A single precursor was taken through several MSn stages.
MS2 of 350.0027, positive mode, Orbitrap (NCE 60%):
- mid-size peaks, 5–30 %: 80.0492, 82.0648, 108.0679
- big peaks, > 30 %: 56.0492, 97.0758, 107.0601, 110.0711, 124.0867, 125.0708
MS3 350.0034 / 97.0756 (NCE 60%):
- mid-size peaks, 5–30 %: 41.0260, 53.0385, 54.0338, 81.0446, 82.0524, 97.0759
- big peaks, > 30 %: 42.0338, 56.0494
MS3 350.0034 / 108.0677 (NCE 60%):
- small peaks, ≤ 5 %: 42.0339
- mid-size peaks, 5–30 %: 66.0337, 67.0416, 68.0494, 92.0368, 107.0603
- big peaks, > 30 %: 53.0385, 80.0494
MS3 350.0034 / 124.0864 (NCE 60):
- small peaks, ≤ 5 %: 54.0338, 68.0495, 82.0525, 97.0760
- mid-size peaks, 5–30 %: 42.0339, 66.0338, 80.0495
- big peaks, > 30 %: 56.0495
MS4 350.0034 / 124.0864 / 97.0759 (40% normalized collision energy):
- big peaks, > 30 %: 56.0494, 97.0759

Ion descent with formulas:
C11H13ClN3O4S2+, minus C6H4ClNO4S2 gives C5H9N2+
C11H13ClN3O4S2+, minus C5H5ClNO4S2 gives C6H8N2+
C11H13ClN3O4S2+, minus C5H3ClO4S2 gives C6H10N3+, minus CHN gives C5H9N2+
{"adduct": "[M+H]+", "formula": "C11H12ClN3O4S2", "smiles": "c1cc(S(=O)(=O)NC(C(=O)O)c2cnn(C)c2C)sc1Cl", "name": "2-(5-chlorothiophene-2-sulfonamido)-2-(1,5-dimethyl-1H-pyrazol-4-yl)acetic acid"}
